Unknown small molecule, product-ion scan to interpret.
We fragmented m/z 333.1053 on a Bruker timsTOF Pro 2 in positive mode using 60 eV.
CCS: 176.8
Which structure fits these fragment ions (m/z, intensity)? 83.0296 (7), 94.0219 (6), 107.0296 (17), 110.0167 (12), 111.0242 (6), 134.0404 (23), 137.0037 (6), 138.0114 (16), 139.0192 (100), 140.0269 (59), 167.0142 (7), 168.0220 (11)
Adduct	[M+H]+
Precursor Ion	C17H15F2N2O3+
Fragments	140.0269 C7H5FO2+; 139.0192 C7H4FO2+; 138.0114 C7H3FO2+; 134.0404 C8H5FN+; 107.0296 C7H4F+
Formula	C17H14F2N2O3
Rdbe	11
Smiles	COc1ccc(F)c(C(=O)NCc2cc(C#N)ccc2F)c1OC
